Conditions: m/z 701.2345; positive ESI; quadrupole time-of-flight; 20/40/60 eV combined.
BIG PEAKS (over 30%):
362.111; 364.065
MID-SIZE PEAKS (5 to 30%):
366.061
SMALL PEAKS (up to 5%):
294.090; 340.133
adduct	[2M+Na]+
neutral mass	339.1219
formula	C18H17N3O4
fragments	362.111 C18H17N3NaO4+
